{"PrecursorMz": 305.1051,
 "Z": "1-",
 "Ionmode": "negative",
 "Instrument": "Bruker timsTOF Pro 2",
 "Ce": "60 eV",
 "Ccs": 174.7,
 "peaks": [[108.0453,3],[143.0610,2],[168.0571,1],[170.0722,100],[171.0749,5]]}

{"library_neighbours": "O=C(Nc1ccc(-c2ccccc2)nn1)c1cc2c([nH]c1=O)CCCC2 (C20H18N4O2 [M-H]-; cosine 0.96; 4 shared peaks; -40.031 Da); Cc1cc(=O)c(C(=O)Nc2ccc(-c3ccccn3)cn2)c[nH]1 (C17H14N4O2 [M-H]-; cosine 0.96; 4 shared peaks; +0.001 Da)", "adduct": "[M-H]-", "formula": "C17H14N4O2", "smiles": "c1(C)ccc(C(=O)Nc2ccc(-c3cncnc3)cc2)c(=O)[nH]1"}
